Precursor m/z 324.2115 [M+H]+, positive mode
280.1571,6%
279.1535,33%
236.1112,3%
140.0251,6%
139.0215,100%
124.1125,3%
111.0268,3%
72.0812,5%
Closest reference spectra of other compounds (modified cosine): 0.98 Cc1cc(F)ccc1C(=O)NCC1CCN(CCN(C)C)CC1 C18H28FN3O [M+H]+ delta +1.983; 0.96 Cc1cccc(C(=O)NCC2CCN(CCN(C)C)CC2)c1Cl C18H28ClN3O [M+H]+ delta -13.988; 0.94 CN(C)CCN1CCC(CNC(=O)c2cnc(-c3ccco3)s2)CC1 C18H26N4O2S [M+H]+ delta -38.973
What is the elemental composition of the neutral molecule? C17H29N3OS
Peak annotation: 279.1535 C15H23N2OS+, 139.0215 C7H7OS+, 72.0812 C4H10N+
Which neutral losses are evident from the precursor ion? C2H7N (dimethylamine or ethylamine) to 279.1535
Contained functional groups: amide; tertiary amine; piperidine; thiophene
Assigned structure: Cc1cc(C(=O)NCC2CCN(CCN(C)C)CC2)c(C)s1
Instrument: Bruker timsTOF Pro 2
Energy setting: 40 eV
Collision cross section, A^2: 180.4
